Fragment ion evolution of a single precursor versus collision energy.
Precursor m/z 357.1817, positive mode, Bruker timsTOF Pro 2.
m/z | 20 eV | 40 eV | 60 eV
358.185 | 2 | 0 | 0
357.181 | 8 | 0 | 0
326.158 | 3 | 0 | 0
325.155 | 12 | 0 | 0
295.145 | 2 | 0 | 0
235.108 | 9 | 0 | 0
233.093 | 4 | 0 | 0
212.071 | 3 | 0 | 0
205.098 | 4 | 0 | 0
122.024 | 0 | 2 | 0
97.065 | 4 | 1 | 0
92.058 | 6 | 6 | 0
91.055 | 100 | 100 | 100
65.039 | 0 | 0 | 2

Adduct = [M+H]+
Formula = C20H24N2O4
Smiles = COC1(CNC(=O)c2ccnc(OCc3ccccc3)c2)CCOCC1
